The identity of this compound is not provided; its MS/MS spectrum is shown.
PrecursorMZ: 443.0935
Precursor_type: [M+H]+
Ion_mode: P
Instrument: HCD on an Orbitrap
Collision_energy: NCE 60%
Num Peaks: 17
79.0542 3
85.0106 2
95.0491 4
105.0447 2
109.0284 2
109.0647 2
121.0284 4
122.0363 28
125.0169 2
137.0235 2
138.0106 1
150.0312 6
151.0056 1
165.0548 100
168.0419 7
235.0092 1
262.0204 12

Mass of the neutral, [M+H]+ basis: 443.0935 - 1.0073 = 442.0862 Da
Elemental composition C21H19ClN4O3S (-0.9 ppm, RDBE 14), picked from 171 formulas within 5 ppm.
Main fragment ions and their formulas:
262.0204 C12H9ClN3S+, loss of C9H11NO3
165.0548 C9H9O3+, loss of C12H11ClN4S
121.0284 C7H5O2+, loss of C14H15ClN4OS
95.0491 C6H7O+, loss of C15H13ClN4O2S
Structural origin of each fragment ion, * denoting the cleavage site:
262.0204 *CCc1csc2nc(-c3ccc(Cl)cc3)nn12
165.0548 *C(=O)c1cccc(OC)c1OC
Our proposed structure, C(CNC(=O)c1cccc(OC)c1OC)c1csc2nc(-c3ccc(Cl)cc3)nn12, matches the formula C21H19ClN4O3S.
